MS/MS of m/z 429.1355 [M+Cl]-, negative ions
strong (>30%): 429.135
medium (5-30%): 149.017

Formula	C18H26N4O4S
Precursor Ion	C18H26ClN4O4S-
Rdbe	8
Smiles	Cc1nn(CCNC(=O)C2CCN(S(C)(=O)=O)CC2)c(C)c1-c1ccco1
Instrument	Orbitrap ID-X
Collision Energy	stepped or merged NCE 15/20/60
